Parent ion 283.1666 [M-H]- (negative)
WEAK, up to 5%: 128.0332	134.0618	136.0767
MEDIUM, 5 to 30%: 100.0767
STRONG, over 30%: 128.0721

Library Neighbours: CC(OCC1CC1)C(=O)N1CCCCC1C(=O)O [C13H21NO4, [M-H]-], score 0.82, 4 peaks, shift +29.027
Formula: C14H24N2O4
Precursor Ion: C14H23N2O4-
Rdbe: 4
Smiles: CC(C)(C)C(=O)NCCC(=O)N1CCCCC1C(=O)O
Instrument: Bruker timsTOF Pro 2
Collision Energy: 60 eV
Ccs: 168.9
